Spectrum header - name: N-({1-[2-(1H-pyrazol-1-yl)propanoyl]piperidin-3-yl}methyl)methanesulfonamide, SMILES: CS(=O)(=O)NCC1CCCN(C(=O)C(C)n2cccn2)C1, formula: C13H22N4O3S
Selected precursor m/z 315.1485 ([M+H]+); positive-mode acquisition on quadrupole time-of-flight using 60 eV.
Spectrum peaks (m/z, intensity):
95.061 100
96.081 30
68.050 15
87.092 13
69.045 13
98.097 12
94.066 11
84.081 9
193.101 9
82.066 7
72.081 6
80.050 5
81.057 5
124.113 4
70.065 4
78.034 3
79.054 2
77.039 2
69.070 2
CCS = 165.2
